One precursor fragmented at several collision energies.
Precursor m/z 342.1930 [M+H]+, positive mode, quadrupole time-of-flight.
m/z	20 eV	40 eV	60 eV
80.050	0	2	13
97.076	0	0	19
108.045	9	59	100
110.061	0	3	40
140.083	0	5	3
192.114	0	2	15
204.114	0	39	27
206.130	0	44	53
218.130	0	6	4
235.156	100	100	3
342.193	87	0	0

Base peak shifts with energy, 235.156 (C12H19N4O+) first, then 108.045 (C6H6NO+) at the top of the ramp.
- Annotate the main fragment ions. 235.156 C12H19N4O+; 206.130 C11H16N3O+; 204.114 C11H14N3O+; 192.114 C10H14N3O+; 110.061 C6H8NO+; 108.045 C6H6NO+; 97.076 C5H9N2+; 80.050 C5H6N+
- Candidate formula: C18H23N5O2
- Best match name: 6-[1-(4-methyl-1H-pyrrole-3-carbonyl)pyrrolidin-3-yl]-2-(pyrrolidin-1-yl)pyrimidin-4-ol
- In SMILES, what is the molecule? n1c(C2CCN(C(=O)c3c[nH]cc3C)C2)cc(O)nc1N1CCCC1
